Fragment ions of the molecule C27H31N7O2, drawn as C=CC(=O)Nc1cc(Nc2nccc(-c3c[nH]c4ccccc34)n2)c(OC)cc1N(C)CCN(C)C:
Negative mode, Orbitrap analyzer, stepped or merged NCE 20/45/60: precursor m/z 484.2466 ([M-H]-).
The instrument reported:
MAJOR (> 30 %) | 425.172 [C24H21N6O2-], 484.245 [C27H30N7O2-]
MODERATE (5–30 %) | 209.083 [C12H9N4-], 341.115, 355.130 [C20H15N6O-], 411.156 [C23H19N6O2-]
